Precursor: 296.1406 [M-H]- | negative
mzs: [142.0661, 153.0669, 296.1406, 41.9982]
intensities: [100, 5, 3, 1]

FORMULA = C17H19N3O2
SMILES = O=C(NCC(=O)N1CCCC1)Nc1ccc2ccccc2c1
INSTRUMENT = Orbitrap ID-X
COLLISION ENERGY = NCE 20
